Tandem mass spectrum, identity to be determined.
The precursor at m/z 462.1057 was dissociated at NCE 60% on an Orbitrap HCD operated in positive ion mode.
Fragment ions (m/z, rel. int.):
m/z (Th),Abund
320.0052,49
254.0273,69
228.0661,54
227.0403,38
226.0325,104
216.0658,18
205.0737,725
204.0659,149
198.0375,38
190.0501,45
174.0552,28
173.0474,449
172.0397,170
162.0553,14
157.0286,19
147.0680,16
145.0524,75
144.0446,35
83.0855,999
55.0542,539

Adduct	[M+H]+
Formula	C22H23NO6S2
Groups	ester; amide; methoxy; sulfonamide; benzene ring; furan; thiophene
Smiles	COC(=O)c1c(C)oc2ccc(N(C(=O)C3CCCCC3)S(=O)(=O)c3cccs3)cc12
